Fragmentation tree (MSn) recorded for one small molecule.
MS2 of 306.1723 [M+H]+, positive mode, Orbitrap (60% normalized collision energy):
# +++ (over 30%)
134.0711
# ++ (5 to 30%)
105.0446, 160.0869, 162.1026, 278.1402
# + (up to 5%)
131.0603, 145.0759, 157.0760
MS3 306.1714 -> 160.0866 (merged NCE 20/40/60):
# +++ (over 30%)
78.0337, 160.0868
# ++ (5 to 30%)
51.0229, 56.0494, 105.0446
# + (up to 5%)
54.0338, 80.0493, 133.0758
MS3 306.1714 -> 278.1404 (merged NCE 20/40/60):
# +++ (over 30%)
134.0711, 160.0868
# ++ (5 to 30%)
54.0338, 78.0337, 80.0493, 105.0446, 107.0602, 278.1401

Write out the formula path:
C18H20N5+ -(C9H10N2)-> C9H10N3+
C18H20N5+ -(C2H4)-> C16H16N5+
formula	C18H19N5
smiles	c1ccc2c(c1)ncn2C1CN(c2cc(C3CCC3)ncn2)C1
